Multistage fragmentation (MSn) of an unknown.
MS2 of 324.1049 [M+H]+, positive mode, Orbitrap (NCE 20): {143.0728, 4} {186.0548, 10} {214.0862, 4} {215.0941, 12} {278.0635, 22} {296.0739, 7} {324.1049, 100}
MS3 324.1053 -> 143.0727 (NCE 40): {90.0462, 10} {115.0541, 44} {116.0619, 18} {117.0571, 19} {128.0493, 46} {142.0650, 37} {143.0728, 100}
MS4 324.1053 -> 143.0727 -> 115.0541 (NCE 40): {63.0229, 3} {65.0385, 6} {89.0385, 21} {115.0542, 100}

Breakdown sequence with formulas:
C19H18NO2S+ -(C9H9O2S)-> C10H9N+ -(CH2N)-> C9H7+
1. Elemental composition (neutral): C19H17NO2S
2. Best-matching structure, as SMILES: CCOC(=O)c1cc2ccccc2nc1CSc1ccccc1
